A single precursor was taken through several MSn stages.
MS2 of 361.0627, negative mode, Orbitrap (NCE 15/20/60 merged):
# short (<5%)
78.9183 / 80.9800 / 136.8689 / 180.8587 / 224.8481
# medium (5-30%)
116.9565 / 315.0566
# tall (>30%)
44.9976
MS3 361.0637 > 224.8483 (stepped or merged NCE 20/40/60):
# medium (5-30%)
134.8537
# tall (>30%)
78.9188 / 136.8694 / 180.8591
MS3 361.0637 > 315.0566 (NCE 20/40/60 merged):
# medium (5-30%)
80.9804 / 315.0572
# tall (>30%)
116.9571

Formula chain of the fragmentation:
C14H18ClN2O5S- -(CH2O2)-> C13H16ClN2O3S-
Question: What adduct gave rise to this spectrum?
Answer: [M+HCOO]-
Question: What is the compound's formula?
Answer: C13H17ClN2O3S
Question: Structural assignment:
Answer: S(=O)(=O)(C1CC1)N1CCC(Oc2ccncc2Cl)CC1
